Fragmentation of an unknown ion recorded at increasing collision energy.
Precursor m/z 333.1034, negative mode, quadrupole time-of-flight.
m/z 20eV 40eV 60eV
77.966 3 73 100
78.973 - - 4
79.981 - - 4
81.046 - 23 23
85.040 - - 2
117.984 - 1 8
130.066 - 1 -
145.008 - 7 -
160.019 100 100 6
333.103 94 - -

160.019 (C4H6N3O2S-) dominates at low energy and 77.966 (NO2S-) at high energy.
Q: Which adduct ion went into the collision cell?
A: [M-H]-
Q: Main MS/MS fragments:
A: 160.019 C4H6N3O2S-, 81.046 C4H5N2-, 77.966 NO2S-
Q: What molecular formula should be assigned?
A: C15H18N4O3S
Q: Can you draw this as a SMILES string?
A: Cn1cc(S(=O)(=O)NC(CO)Cc2c[nH]c3ccccc23)cn1
